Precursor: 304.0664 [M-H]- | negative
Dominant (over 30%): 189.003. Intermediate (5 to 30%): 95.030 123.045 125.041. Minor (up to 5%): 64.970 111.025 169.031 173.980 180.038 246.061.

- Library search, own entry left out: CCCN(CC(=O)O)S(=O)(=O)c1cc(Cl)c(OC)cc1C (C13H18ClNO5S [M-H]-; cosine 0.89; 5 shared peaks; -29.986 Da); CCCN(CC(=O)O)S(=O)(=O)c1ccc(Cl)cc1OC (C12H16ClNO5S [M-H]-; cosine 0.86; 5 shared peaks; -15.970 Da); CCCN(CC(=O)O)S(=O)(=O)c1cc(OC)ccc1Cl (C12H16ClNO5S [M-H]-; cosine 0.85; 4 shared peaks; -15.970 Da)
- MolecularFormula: C12H16FNO5S
- Fragmentation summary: 189.003 C7H6FO3S-, 125.041 C7H6FO-, 95.030 C6H4F-
- Resolved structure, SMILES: CCCN(CC(=O)O)S(=O)(=O)c1ccc(OC)c(F)c1
- Instrument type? Orbitrap ID-X
- Energy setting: NCE 30
